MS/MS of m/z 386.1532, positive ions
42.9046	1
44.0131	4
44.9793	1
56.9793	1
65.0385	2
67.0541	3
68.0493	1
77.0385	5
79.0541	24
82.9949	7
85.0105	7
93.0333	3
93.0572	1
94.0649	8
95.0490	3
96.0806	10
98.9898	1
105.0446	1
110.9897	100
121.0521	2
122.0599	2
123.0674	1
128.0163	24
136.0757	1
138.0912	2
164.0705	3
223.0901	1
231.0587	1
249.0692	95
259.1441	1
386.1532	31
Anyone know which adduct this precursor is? [M+H]+
Elemental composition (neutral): C20H23N3O3S
What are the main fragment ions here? 249.0692 C12H13N2O2S+, 128.0163 C5H6NOS+, 110.9897 C5H3OS+, 96.0806 C6H10N+, 79.0541 C6H7+
Inferred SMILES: COc1ccc(C)cc1NC(=O)N1CC2CC(NC(=O)c3cccs3)C1C2
MS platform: Orbitrap ID-X, MSn scans merged into one pseudo-MS2
CE: merged NCE 20/30/40/60
